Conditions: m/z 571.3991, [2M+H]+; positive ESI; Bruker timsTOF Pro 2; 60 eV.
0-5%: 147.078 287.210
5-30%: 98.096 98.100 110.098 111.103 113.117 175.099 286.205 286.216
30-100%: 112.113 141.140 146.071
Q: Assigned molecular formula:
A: C16H23N5
Q: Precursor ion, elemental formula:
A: C32H47N10+
Q: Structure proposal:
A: CC1CCNCCC1NCc1nncn1-c1ccccc1
